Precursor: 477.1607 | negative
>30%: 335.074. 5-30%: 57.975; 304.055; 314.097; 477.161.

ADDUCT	[M-H]-
FORMULA	C25H26N4O4S
SMILES	C(NC(=O)CSc1nc2c([nH]c3ccccc32)c(=O)n1-c1cc(C)ccc1OC)C1CCCO1
INSTRUMENT	Orbitrap ID-X
COLLISION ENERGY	30% (normalized)
